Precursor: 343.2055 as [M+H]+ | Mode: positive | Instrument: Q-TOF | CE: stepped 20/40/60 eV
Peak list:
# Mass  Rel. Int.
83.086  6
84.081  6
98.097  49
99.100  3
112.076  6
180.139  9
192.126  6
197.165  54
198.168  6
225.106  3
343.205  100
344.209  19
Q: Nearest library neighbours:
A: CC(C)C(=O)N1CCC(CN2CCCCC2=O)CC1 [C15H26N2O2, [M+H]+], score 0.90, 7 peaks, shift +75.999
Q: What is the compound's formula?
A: C17H30N2O3S
Q: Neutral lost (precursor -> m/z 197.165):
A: C6H10O2S
Q: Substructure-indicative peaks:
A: 84.081 = tetrahydropyridinium (piperidine type)
Q: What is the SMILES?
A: CC1CC(CS(=O)(=O)N2CCC(CN3CCCCC3=O)CC2)C1
Q: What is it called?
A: 1-({1-[(3-methylcyclobutyl)methanesulfonyl]piperidin-4-yl}methyl)piperidin-2-one
